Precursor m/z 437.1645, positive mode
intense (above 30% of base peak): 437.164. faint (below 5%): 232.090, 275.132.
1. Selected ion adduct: [M+H]+
2. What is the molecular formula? C23H24N4O3S
3. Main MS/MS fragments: 275.132 C14H19N4S+
4. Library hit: 1-(2,3-DIHYDRO-1,4-BENZODIOXINE-2-CARBONYL)-4-[5-(4-ETHYL-1,3-THIAZOL-2-YL)PYRIDIN-2-YL]PIPERAZINE
5. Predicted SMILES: CCc1csc(-c2ccc(N3CCN(C(=O)C4COc5ccccc5O4)CC3)nc2)n1
6. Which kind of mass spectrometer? Orbitrap ID-X
7. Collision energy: 20% (normalized)
